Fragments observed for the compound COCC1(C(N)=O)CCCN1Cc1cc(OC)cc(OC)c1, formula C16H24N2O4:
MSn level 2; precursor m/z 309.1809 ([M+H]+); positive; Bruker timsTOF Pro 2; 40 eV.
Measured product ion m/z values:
77.038 5
91.054 9
108.057 2
121.065 10
151.076 100
264.160 2
